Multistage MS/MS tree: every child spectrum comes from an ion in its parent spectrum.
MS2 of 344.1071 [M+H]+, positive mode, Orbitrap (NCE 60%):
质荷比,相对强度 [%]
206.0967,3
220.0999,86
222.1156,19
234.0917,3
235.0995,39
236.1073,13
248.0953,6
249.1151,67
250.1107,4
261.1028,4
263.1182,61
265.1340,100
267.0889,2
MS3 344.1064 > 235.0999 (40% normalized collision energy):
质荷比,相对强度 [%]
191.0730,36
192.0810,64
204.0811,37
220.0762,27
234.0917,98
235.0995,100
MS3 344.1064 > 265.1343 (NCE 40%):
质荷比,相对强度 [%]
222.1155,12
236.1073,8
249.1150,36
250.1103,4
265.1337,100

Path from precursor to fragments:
C17H18N3O3S+ -(CH5N2O2S)-> C16H13NO+
C17H18N3O3S+ -(HNO2S)-> C17H17N2O+
{"formula": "C17H17N3O3S", "smiles": "COc1ccc2c(-c3ccc(CNS(N)(=O)=O)cc3)ccnc2c1", "name": "Enpp-1-IN-1"}
